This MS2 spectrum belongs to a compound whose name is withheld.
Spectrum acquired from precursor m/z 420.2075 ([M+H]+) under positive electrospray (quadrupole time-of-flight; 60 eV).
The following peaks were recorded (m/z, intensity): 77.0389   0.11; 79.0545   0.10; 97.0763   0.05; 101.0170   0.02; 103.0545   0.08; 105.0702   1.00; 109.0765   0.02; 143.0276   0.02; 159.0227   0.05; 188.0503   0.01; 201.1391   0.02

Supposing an [M+H]+ ion, M works out to 420.2075 - 1.0073 = 419.2002 Da.
Taking C20H29N5O3S from the 107 candidates at 10 ppm (+2.7 ppm error, RDBE 9).
Explained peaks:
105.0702 C8H9+, loss of C12H21N5O3S
103.0545 C8H7+, loss of C12H23N5O3S
97.0763 C5H9N2+, loss of C15H21N3O3S
79.0545 C6H7+, loss of C14H23N5O3S
77.0389 C6H5+, loss of C14H25N5O3S; phenyl
Product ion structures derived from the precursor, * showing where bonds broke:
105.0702 *Cc1ccc(C)cc1
103.0545 *Cc1ccc(C)cc1
97.0763 *c1cn(C)c(C)n1
79.0545 *c1ccc(*)cc1
Verdict: 1,2-dimethyl-N-(2-{4-[(4-methylphenyl)methyl]-1,4-diazepan-1-yl}-2-oxoethyl)-1H-imidazole-4-sulfonamide, formula C20H29N5O3S, SMILES Cc1ccc(CN2CCCN(C(=O)CNS(=O)(=O)c3cn(C)c(C)n3)CC2)cc1.
